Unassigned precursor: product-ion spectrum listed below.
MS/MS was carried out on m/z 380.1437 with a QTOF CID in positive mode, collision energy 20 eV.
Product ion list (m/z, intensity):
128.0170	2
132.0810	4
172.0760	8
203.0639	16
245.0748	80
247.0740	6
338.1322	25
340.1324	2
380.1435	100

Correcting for [M+H]+, the parent compound comes out at 380.1437 - 1.0073 = 379.1364 Da.
Taking C21H21N3O2S from the 108 candidates at 10 ppm (+2.6 ppm error, RDBE 13).
Proposed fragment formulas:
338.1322 C19H20N3OS+, loss of ketene (C2H2O)
245.0748 C13H13N2OS+, loss of C8H9NO
203.0639 C11H11N2S+, loss of C10H11NO2
132.0810 C9H10N+, loss of C12H12N2O2S
Suggested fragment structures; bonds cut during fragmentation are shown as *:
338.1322 *N(c1ccc(C)cc1)c1nc(CN2CCOc3ccccc32)cs1
245.0748 *Cc1csc(N(C(C)=O)c2ccc(C)cc2)n1
203.0639 *Cc1csc(N(*)c2ccc(C)cc2)n1
Pretty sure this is c1ccc2c(c1)N(Cc1csc(N(C(C)=O)c3ccc(C)cc3)n1)CCO2 - formula checks out as C21H21N3O2S.
